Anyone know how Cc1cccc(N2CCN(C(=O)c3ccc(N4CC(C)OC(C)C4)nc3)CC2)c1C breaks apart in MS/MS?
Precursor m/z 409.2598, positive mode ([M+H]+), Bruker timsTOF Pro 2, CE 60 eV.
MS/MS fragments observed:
mz,intensity
94.0660,774
132.0816,348
133.0771,443
160.1134,385
161.0717,999
163.0874,923
219.1130,449
253.1325,379
CCS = 220.0
